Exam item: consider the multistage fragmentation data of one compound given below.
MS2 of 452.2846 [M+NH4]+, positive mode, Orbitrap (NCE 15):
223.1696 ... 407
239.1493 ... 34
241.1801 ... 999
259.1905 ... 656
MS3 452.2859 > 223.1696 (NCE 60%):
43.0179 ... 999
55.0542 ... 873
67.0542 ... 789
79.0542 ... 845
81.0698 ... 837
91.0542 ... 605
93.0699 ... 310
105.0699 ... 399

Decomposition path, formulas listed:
C21H42NO9+ -(C7H19NO7)-> C14H23O2+
1. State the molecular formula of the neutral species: C21H38O9
2. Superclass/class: Fatty Acyls / Fatty acyl glycosides
3. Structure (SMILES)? COCC1OC(OC(CCCCCC(C)=O)CCCCCC(=O)O)C(O)C(O)C1O
